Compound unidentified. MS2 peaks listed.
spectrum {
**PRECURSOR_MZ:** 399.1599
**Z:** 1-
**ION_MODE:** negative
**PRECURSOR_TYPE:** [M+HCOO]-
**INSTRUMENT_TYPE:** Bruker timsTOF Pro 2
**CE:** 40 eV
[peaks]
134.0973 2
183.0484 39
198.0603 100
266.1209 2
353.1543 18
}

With [M+HCOO]- as the ion type, we get M = 399.1599 - 44.9982 = 354.1617.
Mass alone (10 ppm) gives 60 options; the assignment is C17H26N2O4S, error +1.0 ppm, RDBE 6.
Annotated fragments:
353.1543 C17H25N2O4S-, loss of formic acid from the adduct (CH2O2)
198.0603 C9H12NO2S-, loss of C9H15NO4
183.0484 C9H11O2S-, loss of C9H16N2O4
Fragmentation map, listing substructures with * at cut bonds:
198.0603 *N(*)S(=O)(=O)c1ccc(C(C)C)cc1
183.0484 *S(=O)(=O)c1ccc(C(C)C)cc1
Best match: CC(C)c1ccc(S(=O)(=O)N2CCC(C(=O)NCCO)CC2)cc1 [C17H26N2O4S]
